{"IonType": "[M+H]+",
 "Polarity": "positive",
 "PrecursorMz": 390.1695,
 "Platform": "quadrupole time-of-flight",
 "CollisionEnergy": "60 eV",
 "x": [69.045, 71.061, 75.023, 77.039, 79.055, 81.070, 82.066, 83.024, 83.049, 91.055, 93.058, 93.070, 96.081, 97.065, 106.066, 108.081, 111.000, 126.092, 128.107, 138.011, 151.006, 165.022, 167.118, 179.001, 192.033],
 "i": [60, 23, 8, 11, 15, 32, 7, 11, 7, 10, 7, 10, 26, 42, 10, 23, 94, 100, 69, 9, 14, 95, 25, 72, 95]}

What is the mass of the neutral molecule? 389.1619. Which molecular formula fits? C19H24ClN5O2. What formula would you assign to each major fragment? 192.033 C9H7ClN3+; 179.001 C8H4ClN2O+; 165.022 C8H6ClN2+; 126.092 C7H12NO+; 111.000 C6H4Cl+. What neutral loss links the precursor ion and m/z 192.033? C10H18N2O2. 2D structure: n1oc(CCNC(=NC)N2CCC3(CCOC3)C2)nc1-c1cccc(Cl)c1. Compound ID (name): N-{2-[3-(3-chlorophenyl)-1,2,4-oxadiazol-5-yl]ethyl}-N'-methyl-2-oxa-7-azaspiro[4.4]nonane-7-carboximidamide.
